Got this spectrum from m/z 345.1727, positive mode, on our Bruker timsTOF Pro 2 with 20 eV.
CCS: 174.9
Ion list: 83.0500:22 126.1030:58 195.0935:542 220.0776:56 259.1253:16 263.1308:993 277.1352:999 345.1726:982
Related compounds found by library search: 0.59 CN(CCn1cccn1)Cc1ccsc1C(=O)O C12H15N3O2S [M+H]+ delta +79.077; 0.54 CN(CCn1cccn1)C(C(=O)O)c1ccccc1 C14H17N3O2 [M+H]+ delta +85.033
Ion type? [M+H]+
Which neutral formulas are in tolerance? C19H25N2O2P (+0.2 ppm), C18H21FN4O2 (+1.7 ppm), C17H26ClFN2O2 (-3.7 ppm), C13H24N6O3S (+6.9 ppm); 54 CHNOPSFCl formulas within 10 ppm
Which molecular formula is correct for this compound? C18H21FN4O2
Determine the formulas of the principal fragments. 277.1352 C15H18FN2O2+, 263.1308 C13H16FN4O+, 220.0776 C12H11FNO2+, 195.0935 C10H12FN2O+, 126.1030 C6H12N3+
Neutral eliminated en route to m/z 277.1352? C3H4N2
Annotation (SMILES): CC1CC1C(=O)Nc1ccc(F)cc1C(=O)NCCCn1ccnc1
